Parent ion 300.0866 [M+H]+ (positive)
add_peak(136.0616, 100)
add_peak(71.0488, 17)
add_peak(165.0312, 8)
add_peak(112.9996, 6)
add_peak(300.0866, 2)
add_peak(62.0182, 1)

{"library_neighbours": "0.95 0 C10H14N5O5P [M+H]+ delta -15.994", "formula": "C10H14N5O4P", "fragments": "165.0312 C5H10O4P+, 136.0616 C5H6N5+, 71.0488 C4H7O+", "rdbe": "7", "class": "Purines and purine derivatives", "name": "Besifovir", "smiles": "Nc1ncc2ncn(CC3(OCP(=O)(O)O)CC3)c2n1", "instrument": "Orbitrap ID-X", "collision_energy": "NCE 30%"}
